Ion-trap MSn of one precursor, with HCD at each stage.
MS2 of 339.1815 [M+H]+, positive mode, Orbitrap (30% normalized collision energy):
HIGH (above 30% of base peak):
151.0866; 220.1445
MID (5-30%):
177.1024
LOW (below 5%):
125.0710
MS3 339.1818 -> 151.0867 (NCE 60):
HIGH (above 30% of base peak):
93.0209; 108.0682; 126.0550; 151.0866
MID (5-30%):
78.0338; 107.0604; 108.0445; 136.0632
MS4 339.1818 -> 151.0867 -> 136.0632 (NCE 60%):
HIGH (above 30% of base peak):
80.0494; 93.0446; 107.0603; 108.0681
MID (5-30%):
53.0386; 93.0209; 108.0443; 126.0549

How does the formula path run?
C19H23N4O2+ -(C11H12N2O)-> C8H11N2O+ -(CH3)-> C7H8N2O+
1. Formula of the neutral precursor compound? C19H22N4O2
2. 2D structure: COc1ccnc(N2CCN(C(C)c3nc4ccccc4o3)CC2)c1
3. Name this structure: 2-{1-[4-(4-methoxypyridin-2-yl)piperazin-1-yl]ethyl}-1,3-benzoxazole
